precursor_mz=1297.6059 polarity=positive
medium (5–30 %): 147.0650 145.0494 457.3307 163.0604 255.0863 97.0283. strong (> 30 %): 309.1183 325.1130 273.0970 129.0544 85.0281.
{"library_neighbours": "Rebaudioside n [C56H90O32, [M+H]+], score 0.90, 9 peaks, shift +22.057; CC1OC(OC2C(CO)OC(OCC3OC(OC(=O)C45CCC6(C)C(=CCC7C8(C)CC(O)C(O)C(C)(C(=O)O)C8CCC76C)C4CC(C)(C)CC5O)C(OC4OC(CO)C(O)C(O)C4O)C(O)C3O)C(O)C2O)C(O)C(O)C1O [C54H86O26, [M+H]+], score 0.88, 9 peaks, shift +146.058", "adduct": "[M+H]+", "formula": "C60H96O30", "fragments": "325.1130 C12H21O10+; 309.1183 C12H21O9+; 273.0970 C12H17O7+; 129.0544 C6H9O3+; 85.0281 C4H5O2+", "class": "Lipids and lipid-like molecules > Prenol lipids > Terpene glycosides", "groups": "carboxylic acid, ester, alcohol, glycoside", "smiles": "CC1OC(OC2C(CO)OC(OCC3OC(OC(=O)C45CCC(C)(C)CC4C4=CCC6C7(C)CC(O)C(OC8OC(CO)C(O)C(O)C8O)C(C)(C(=O)O)C7CCC6(C)C4(C)CC5)C(OC4OC(CO)C(O)C(O)C4O)C(O)C3O)C(O)C2O)C(O)C(O)C1O", "instrument": "Orbitrap ID-X", "collision_energy": "merged NCE 15/20/60"}
